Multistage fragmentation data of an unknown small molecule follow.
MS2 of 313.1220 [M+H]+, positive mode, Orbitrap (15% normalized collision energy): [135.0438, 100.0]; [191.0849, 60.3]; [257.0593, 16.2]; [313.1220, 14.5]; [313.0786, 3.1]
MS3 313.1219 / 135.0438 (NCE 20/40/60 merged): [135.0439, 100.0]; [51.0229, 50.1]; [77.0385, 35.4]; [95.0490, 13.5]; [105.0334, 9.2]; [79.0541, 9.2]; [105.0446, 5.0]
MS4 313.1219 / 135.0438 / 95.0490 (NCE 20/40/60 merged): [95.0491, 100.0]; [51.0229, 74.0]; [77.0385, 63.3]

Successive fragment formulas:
C14H21N2O4S+, minus C6H14N2O2S gives C8H7O2+, minus C2O gives C6H7O+
Q: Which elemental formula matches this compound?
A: C14H20N2O4S
Q: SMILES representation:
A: O=S(=O)(NCc1ccc2c(c1)OCO2)N1CCCCCC1
